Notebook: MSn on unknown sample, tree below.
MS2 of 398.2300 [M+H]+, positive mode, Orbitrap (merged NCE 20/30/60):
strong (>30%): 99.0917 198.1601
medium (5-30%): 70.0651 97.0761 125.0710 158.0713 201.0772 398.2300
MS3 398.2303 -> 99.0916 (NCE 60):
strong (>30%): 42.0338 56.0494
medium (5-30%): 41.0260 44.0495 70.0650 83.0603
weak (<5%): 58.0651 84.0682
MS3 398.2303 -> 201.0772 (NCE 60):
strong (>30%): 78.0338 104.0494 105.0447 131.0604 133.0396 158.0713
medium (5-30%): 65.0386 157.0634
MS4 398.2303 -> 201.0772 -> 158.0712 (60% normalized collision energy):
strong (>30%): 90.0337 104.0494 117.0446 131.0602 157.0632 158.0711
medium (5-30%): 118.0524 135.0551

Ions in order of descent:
C20H28N7O2+ -(C15H17N5O2)-> C5H11N2+
C20H28N7O2+ -(C10H19N3O)-> C10H9N4O+ -(CHNO)-> C9H8N3+
Deduce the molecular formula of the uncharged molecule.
C20H27N7O2
What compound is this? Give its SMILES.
O=C(CN1CCN(C(=O)NCc2cccnc2-n2ccnc2)CC1)N1CCCC1
